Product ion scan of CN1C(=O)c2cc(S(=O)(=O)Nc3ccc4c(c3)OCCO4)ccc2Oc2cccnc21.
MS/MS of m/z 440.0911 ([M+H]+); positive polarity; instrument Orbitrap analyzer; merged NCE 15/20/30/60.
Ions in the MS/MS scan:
major	150.055	151.063	226.074	440.091
moderate	95.036	104.049	106.028	155.026	198.079	225.091	258.067
minor	94.065	284.085
